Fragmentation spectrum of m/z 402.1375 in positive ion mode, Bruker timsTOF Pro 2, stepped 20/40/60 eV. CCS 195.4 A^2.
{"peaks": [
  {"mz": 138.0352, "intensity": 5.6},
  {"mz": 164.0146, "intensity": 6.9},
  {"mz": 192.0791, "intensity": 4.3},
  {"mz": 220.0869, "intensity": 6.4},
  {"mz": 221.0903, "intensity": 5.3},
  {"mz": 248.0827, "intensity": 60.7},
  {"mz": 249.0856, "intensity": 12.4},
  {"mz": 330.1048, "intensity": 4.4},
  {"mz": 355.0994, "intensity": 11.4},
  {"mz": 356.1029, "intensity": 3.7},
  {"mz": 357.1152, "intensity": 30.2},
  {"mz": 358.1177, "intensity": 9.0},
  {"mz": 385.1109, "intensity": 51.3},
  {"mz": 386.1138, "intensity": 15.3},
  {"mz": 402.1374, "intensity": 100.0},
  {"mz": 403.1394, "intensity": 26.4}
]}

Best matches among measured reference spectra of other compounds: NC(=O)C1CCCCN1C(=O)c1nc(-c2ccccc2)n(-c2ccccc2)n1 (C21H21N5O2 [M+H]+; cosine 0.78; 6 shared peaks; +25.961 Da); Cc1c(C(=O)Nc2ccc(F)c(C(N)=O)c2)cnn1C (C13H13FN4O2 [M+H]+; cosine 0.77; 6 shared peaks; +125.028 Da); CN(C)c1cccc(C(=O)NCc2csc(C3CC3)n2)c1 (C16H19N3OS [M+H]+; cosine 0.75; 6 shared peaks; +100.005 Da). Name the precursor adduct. [M+H]+. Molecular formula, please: C22H16FN5O2. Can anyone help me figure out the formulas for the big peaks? 385.1109 C22H14FN4O2+; 357.1152 C21H14FN4O+; 355.0994 C21H12FN4O+. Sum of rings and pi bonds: 17. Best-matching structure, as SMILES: NC(=O)c1cc(NC(=O)c2cn(-c3ccccc3)nc2-c2cccnc2)ccc1F.
